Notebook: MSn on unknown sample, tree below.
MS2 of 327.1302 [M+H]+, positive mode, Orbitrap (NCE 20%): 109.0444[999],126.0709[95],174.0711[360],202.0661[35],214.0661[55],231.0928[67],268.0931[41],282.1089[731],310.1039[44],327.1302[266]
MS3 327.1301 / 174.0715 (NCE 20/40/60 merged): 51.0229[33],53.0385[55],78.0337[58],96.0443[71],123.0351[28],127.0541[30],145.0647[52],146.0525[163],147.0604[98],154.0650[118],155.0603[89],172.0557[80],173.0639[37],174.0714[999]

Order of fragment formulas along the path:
C19H17F2N2O+, minus C8H8FNO gives C11H9FN+
{"formula": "C19H16F2N2O", "smiles": "O=C(Cc1cccn1-c1ccc(F)cc1)NCc1ccc(F)cc1", "name": "2-[1-(4-FLUOROPHENYL)-1H-PYRROL-2-YL]-N-[(4-FLUOROPHENYL)METHYL]ACETAMIDE"}
